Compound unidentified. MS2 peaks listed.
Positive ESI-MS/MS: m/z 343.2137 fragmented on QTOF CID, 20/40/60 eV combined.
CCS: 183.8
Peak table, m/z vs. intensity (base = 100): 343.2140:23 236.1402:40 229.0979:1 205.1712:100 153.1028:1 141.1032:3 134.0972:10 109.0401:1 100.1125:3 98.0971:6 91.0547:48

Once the [M+H]+ adduct is accounted for, M = 343.2137 - 1.0073 = 342.2064 Da.
Formula: C19H26N4O2, +2.5 ppm, RDBE 9 (one of 33 candidates at 10 ppm).
Which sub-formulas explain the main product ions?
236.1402 C12H18N3O2+, loss of C7H9N
205.1712 C13H21N2+, loss of C6H6N2O2
134.0972 C9H12N+, loss of C10H15N3O2
98.0971 C6H12N+, loss of C13H15N3O2
91.0547 C7H7+, loss of C12H20N4O2; benzyl/tropylium
Substructure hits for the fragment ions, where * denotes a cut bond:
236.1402 *CCN(CC(*)(C)C)C(=O)Nc1c(C)noc1C
205.1712 *N1CCN(Cc2ccccc2)C(C)(C)C1
134.0972 *CCN(*)Cc1ccccc1
91.0547 *Cc1ccccc1
Structure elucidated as Cc1noc(C)c1NC(=O)N1CCN(Cc2ccccc2)C(C)(C)C1; its formula is C19H26N4O2.
